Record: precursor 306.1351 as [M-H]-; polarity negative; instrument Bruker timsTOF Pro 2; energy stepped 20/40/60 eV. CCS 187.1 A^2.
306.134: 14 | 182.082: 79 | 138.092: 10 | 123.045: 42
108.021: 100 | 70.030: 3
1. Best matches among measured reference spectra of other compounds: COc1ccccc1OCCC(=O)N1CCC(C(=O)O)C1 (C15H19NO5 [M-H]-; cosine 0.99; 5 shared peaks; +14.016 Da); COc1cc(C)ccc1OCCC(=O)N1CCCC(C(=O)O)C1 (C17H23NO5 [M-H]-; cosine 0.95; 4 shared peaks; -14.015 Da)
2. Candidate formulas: C16H21NO5 (+1.3 ppm), C14H23F2NO2S (+2.0 ppm), C9H18FN7O4 (+6.3 ppm), C20H21NS (+9.5 ppm); 25 CHNOPSFCl formulas within 10 ppm
3. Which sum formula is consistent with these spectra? C16H21NO5
4. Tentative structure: COc1ccccc1OCCC(=O)N1CCC(C)(C(=O)O)C1
